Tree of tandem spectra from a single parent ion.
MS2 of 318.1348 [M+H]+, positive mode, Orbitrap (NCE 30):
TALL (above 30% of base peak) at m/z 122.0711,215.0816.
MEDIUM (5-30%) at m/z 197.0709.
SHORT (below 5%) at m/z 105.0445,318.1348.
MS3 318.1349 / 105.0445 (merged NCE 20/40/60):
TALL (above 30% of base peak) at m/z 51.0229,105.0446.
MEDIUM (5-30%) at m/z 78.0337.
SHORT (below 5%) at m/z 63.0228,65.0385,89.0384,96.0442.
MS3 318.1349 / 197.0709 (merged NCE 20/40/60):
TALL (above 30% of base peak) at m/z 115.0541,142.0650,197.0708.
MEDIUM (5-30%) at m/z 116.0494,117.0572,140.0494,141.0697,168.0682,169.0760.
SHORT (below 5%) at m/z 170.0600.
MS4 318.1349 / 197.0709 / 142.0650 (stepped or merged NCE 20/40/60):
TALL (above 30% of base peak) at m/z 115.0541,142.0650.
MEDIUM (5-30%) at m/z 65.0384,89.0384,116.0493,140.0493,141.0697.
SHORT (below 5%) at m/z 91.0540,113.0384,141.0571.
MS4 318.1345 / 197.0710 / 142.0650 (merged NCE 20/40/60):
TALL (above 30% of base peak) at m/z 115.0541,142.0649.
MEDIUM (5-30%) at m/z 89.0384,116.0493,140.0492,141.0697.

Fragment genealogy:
C18H16N5O+, minus C12H11N3O gives C6H5N2+
C18H16N5O+, minus C6H7N3 gives C12H9N2O+, minus C2HNO gives C10H8N+
C18H16N5O+, minus C6H7N3 gives C12H9N2O+, minus C2HNO gives C10H8N+
Formula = C18H15N5O
Smiles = O=C(NN=Cc1cccnc1)c1[nH]nc2c1CCc1ccccc1-2
Name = N'-(3-pyridinylmethylene)-4,5-dihydro-1H-benzo[g]indazole-3-carbohydrazide
